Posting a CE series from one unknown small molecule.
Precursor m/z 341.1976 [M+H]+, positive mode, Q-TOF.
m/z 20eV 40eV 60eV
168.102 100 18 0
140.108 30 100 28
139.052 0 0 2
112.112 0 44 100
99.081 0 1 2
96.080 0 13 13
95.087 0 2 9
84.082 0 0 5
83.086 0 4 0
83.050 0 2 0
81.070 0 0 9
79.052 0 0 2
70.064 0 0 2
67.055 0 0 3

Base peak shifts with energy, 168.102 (C9H14NO2+) first, then 112.112 (C7H14N+) at the top of the ramp.
Q: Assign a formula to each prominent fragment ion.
168.102 C9H14NO2+, 140.108 C8H14NO+, 112.112 C7H14N+, 96.080 C6H10N+
From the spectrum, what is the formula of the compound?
C19H24N4O2
Proposed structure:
Cc1n[nH]c(-c2ccccc2)c1NC(=O)CN1CCCCCCC1=O
Annotated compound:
N-(3-methyl-5-phenyl-1H-pyrazol-4-yl)-2-(2-oxoazocan-1-yl)acetamide
